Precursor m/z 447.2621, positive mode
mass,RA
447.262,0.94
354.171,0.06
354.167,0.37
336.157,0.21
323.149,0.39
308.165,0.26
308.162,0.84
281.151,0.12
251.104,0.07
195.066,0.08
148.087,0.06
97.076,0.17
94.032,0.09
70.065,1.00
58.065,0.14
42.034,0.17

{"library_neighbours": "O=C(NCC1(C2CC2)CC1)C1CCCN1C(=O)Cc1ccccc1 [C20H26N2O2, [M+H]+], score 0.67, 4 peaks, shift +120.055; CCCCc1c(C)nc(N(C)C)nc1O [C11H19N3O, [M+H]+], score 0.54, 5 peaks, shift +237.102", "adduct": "[M+H]+", "formula": "C24H30N8O", "class": "Diazinanes / Piperazines", "smiles": "CN1CCN(c2ccc(Nc3ncc4cc5n(c4n3)C3(CCCCC3)CNC5=O)nc2)CC1", "name": "Trilaciclib", "instrument": "Orbitrap ID-X, MSn scans merged into one pseudo-MS2", "collision_energy": "merged NCE 20/40/60"}
